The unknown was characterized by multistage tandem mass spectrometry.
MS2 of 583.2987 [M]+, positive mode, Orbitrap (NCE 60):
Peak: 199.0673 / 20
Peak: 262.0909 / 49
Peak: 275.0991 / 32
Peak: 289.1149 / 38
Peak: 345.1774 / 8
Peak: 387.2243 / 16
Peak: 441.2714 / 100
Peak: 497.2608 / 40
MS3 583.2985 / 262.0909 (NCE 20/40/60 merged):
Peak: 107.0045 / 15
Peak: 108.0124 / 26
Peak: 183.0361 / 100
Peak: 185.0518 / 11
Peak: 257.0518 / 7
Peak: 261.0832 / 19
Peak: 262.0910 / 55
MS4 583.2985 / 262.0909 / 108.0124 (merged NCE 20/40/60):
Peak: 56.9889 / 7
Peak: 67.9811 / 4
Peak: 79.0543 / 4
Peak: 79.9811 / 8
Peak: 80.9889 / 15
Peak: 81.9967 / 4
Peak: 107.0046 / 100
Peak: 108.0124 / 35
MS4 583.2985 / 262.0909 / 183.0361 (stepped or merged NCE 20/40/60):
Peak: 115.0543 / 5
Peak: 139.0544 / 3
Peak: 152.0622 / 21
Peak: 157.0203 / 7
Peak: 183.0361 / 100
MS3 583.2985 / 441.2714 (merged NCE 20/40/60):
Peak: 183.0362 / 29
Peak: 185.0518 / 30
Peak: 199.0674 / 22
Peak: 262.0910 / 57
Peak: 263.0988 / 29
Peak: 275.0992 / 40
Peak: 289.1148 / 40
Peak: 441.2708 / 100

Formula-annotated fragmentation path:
C37H44O4P+, minus C19H29O4 gives C18H15P+, minus C6H7 gives C12H8P+
C37H44O4P+, minus C6H6O4 gives C31H38P+
1. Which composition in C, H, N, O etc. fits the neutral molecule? C37H44O4P+
2. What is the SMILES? COC1=C(OC)C(=O)C(CCCCCCCCCC[P+](c2ccccc2)(c2ccccc2)c2ccccc2)=C(C)C1=O
3. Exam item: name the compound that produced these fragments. mitoquinone
